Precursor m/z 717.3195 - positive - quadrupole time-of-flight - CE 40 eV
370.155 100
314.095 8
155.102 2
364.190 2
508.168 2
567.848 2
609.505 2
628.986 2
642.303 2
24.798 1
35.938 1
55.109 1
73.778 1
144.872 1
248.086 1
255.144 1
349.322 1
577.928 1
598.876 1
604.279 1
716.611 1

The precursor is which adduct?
[2M+Na]+
Neutral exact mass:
347.1645
Which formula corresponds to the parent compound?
C18H22FN3O3
